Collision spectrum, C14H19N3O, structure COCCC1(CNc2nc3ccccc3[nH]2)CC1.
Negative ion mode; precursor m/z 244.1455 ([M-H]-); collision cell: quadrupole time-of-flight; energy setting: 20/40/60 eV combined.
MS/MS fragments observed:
strong (>30%): 131.049 212.119 [C13H14N3-] 244.146 [C14H18N3O-]
medium (5-30%): 144.057 [C8H6N3-]
weak (<5%): 117.046 [C7H5N2-] 142.042 196.088 [C12H10N3-]
